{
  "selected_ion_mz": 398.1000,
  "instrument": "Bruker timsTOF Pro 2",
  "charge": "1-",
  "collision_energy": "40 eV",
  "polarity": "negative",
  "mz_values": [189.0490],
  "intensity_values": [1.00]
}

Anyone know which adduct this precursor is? [M-H]-. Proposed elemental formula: C20H21N3O2S2. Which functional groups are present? urea; benzene ring; thiazole. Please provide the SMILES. Cc1ccccc1-c1cnc(NC(=O)NC(CS(C)=O)c2ccccc2)s1. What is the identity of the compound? 1-(2-methanesulfinyl-1-phenylethyl)-3-[5-(2-methylphenyl)-1,3-thiazol-2-yl]urea.
